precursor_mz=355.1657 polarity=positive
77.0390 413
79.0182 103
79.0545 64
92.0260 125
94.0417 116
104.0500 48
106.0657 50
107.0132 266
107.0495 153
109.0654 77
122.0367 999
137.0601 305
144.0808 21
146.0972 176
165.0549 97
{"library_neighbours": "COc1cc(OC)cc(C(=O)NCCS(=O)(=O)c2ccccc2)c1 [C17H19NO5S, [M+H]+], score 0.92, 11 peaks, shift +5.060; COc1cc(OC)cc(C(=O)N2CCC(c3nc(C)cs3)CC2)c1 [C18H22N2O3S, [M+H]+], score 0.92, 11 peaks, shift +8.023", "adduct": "[M+H]+", "neutral_mass": "354.1580", "candidate_formulas": "C20H22N2O4 (+1.3 ppm), C12H24ClF5N4 (-7.2 ppm), C18H21F3N2O2 (+8.2 ppm); 66 CHNOPSFCl formulas within 10 ppm", "formula": "C20H22N2O4", "fragments": "137.0601 C8H9O2+, 122.0367 C7H6O2+, 77.0390 C6H5+", "diagnostic_ions": "77.0390 = phenyl", "smiles": "COc1cc(OC)cc(C(=O)NC2CCCN(c3ccccc3)C2=O)c1", "instrument": "Bruker timsTOF Pro 2", "collision_energy": "60 eV", "ccs": "190.9"}
